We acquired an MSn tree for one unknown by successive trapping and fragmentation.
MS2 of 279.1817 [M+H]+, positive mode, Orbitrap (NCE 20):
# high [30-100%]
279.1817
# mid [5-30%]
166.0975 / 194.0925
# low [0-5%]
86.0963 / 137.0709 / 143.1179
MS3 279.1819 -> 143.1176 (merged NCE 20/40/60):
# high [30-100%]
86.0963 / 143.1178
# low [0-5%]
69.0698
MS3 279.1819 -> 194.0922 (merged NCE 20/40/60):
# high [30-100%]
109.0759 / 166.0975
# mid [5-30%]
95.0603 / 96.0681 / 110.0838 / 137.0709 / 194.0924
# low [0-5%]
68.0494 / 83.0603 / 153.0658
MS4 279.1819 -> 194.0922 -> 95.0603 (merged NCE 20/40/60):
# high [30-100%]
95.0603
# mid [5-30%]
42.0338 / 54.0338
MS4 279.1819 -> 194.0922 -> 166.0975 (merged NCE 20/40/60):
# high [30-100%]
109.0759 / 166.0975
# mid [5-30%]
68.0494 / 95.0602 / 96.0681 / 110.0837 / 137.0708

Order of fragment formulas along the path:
C14H23N4O2+ -(C7H8N2O)-> C7H15N2O+
C14H23N4O2+ -(C5H11N)-> C9H12N3O2+ -(C4H5NO2)-> C5H7N2+
C14H23N4O2+ -(C5H11N)-> C9H12N3O2+ -(CO)-> C8H12N3O+
1. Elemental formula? C14H22N4O2
2. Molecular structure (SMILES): Cn1cncc1CCC(=O)NCC(=O)N1CCCCC1
